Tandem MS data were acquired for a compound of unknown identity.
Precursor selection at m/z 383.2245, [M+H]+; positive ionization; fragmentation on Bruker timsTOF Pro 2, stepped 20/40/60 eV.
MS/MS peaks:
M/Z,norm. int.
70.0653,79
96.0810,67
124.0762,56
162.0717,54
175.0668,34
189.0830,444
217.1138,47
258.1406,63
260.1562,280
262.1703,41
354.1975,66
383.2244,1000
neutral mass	382.2169
precursor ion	C22H28FN4O+
fragments	354.1975 C21H25FN3O+, 260.1562 C15H19FN3+, 258.1406 C15H17FN3+, 217.1138 C13H14FN2+, 189.0830 C11H10FN2+, 124.0762 C7H10NO+, 96.0810 C6H10N+, 70.0653 C4H8N+
diagnostic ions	70.0653 = pyrrolinium (proline/pyrrolidine immonium)
formula	C22H27FN4O
rdbe	11
groups	amide, secondary amine, benzene ring, pyrrolidine, pyrazole, aryl fluoride
smiles	CC1(C)Cc2c(cnn2-c2ccccc2F)CN(C(=O)C2CC23CCNC3)C1
